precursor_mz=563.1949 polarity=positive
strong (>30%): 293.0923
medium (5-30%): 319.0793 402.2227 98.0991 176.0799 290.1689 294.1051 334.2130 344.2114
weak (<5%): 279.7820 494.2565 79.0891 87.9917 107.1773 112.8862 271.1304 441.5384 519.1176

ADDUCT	[2M+Na]+
FORMULA	C12H18N2O3S
SMILES	Cc1cc(C(=O)N2CC(CO)OC(C)(C)C2)ns1
INSTRUMENT	Bruker timsTOF Pro 2
COLLISION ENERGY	20/40/60 eV combined
